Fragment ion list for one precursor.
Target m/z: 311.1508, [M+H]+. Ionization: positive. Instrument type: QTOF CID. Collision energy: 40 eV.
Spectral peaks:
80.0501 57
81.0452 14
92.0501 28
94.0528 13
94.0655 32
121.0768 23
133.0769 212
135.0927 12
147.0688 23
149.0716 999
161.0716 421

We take [M+H]+, so the intact neutral weighs 311.1508 - 1.0073 = 310.1435 Da.
Mass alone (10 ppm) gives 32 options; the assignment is C17H18N4O2, error +1.8 ppm, RDBE 11.
Main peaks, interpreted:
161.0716 C9H9N2O+, loss of C8H10N2O
149.0716 C8H9N2O+, loss of C9H10N2O
133.0769 C8H9N2+, loss of C9H10N2O2
Substructure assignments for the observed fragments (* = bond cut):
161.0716 *N1CC(=O)N(C)c2ccccc21
149.0716 *C(=O)c1cc(C2CC2)nn1C
The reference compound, CN1C(=O)CN(C(=O)c2cc(C3CC3)nn2C)c2ccccc21, has the formula C17H18N4O2.
